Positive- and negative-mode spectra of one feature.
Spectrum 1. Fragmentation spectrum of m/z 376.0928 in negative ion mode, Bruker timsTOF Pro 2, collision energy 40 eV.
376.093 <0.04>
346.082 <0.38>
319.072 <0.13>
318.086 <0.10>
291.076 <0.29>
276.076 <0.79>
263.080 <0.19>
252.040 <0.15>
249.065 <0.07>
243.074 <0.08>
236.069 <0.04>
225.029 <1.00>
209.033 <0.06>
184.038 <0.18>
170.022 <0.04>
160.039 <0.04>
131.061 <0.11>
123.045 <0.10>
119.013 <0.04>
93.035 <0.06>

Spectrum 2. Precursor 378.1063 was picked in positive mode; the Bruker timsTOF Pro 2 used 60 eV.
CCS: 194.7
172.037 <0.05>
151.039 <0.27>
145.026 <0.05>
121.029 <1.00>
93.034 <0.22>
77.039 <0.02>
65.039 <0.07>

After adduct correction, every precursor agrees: 377.1001 from 376.0928 as [M-H]-; 377.0990 from 378.1063 as [M+H]+.
formula: C18H14F3N3O3
fragments: from the [M-H]- precursor, 346.082 C17H11F3N3O2-; 319.072 C16H10F3N2O2-; 276.076 C14H9F3N3-; 252.040 C11H5F3N3O-; 123.045 C7H7O2-
smiles: O=C(Nc1cnn(-c2cccc(C(F)(F)F)c2)c1)c1occ2c1CCOC2
name: N-{1-[3-(trifluoromethyl)phenyl]-1H-pyrazol-4-yl}-4H,6H,7H-furo[3,4-c]pyran-1-carboxamide
